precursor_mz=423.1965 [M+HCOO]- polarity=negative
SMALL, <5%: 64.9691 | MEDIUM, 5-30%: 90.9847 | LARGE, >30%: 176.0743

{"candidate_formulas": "C20H30N2O3S (+1.5 ppm), C11H29F2N6O4P (+7.1 ppm), C18H29F3N2OS (+8.0 ppm), C25H30OS (-9.1 ppm); 60 CHNOPSFCl formulas within 10 ppm", "formula": "C20H30N2O3S", "fragments": "176.0743 C7H14NO2S-; 90.9847 C2H3O2S-", "smiles": "CC1(C)CCN(C(=O)NCC2CCCC2c2ccccc2)CCS1(=O)=O", "instrument": "Bruker timsTOF Pro 2", "collision_energy": "40 eV", "ccs": "211.9"}
